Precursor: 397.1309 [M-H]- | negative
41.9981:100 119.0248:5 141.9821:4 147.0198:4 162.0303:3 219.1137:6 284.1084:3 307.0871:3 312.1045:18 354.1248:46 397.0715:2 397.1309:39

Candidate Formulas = C16H23F4N2O3P (-0.2 ppm), C23H18N4O3 (+0.7 ppm), C20H22ClF3N2O (+2.3 ppm), C20H25ClF2N2S (-3.3 ppm), C9H20F5N8O2P (+3.7 ppm); 73 CHNOPSFCl formulas within 5 ppm
Formula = C23H18N4O3
Precursor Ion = C23H17N4O3-
Groups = amide; benzene ring; pyridine; pyrimidine
Smiles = c1cccc2c1CN(C(=O)c1cnc3[nH]c(=O)[nH]c(=O)c3c1)CC2c1ccccc1
Instrument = Orbitrap ID-X
Collision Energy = NCE 45
